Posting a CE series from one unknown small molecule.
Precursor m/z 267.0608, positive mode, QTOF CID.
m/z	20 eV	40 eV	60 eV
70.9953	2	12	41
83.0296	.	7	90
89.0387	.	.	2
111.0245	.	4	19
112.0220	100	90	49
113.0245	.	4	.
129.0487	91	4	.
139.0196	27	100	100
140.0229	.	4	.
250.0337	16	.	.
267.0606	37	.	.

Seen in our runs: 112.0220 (C5H6NS+) tops the low-energy scan, 139.0196 (C7H4FO2+) tops the high-energy scan.
Precursor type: [M+H]+. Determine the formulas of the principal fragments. 250.0337 C12H9FNO2S+, 139.0196 C7H4FO2+, 129.0487 C5H9N2S+, 112.0220 C5H6NS+, 111.0245 C6H4FO+, 83.0296 C5H4F+. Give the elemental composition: C12H11FN2O2S. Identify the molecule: 2-fluoro-6-hydroxy-N-[(2-methyl-1,3-thiazol-4-yl)methyl]benzamide. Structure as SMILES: Cc1nc(CNC(=O)c2c(O)cccc2F)cs1.
